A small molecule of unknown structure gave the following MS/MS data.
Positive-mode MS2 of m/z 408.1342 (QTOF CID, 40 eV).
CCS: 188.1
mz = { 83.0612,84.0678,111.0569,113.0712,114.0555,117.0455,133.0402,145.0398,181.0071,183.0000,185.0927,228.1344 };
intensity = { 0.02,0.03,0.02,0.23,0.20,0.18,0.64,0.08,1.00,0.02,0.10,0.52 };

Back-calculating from [M+H]+, 408.1342 - 1.0073 yields a neutral mass of 407.1269 Da.
Accurate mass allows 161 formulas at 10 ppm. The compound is C17H21N5O5S (+1.4 ppm, 10 rings plus double bonds).
Consistent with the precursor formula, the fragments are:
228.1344 C10H18N3O3+, loss of C7H4N2O2S
181.0071 C7H5N2O2S+, loss of C10H17N3O3
133.0402 C7H5N2O+, loss of C10H17N3O4S
114.0555 C5H8NO2+, loss of C12H14N4O3S
113.0712 C5H9N2O+, loss of C12H13N3O4S
Substructures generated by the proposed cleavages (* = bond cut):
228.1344 *N1CCN(C(=O)C(=O)N2CCOCC2)CC1
181.0071 *S(=O)(=O)c1c[nH]c2ncccc12
114.0555 *C(=O)N1CCOCC1
113.0712 *C(=O)N1CCN(*)CC1
With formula C17H21N5O5S, the structure that explains the spectrum is O=C(C(=O)N1CCN(S(=O)(=O)c2c[nH]c3ncccc23)CC1)N1CCOCC1.
